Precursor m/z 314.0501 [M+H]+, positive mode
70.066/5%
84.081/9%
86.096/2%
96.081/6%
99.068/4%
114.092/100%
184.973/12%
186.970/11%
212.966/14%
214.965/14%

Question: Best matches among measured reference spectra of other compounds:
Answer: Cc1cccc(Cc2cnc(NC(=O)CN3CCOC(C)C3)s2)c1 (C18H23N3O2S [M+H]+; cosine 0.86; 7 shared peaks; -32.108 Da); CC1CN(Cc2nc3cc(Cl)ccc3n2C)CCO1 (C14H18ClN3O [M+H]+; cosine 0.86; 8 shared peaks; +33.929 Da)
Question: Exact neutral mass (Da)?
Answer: 313.0426
Question: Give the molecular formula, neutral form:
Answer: C12H16BrN3O2
Question: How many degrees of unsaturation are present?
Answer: 6
Question: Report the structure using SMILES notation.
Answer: CC1CN(CC(=O)Nc2ccc(Br)cn2)CCO1
Question: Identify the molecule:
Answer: N-(5-bromopyridin-2-yl)-2-(2-methylmorpholin-4-yl)acetamide
Question: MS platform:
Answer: Bruker timsTOF Pro 2
Question: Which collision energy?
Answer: 40 eV
Question: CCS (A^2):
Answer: 164.9
